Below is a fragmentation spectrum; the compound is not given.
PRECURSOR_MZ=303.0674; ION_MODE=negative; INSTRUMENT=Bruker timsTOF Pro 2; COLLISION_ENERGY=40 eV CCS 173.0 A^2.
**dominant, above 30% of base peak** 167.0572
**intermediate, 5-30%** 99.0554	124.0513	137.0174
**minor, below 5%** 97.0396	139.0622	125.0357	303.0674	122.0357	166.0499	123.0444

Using [M-H]-, the arithmetic 303.0674 + 1.0073 gives 304.0747 Da for M.
Of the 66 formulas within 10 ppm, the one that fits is C12H12N6O2S (+1.4 ppm, RDBE 10).
The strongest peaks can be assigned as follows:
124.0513 C5H6N3O-, loss of C7H5N3OS
99.0554 C4H7N2O-, loss of C8H4N4OS
97.0396 C4H5N2O-, loss of C8H6N4OS
Each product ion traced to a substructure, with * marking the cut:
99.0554 *N1CCNC(=O)C1
97.0396 *N1CCNC(=O)C1
Which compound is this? 3-oxo-N-[5-(pyridin-2-yl)-1,3,4-thiadiazol-2-yl]piperazine-1-carboxamide, C12H12N6O2S, SMILES N(C(=O)N1CCNC(=O)C1)c1nnc(-c2ccccn2)s1.
Closely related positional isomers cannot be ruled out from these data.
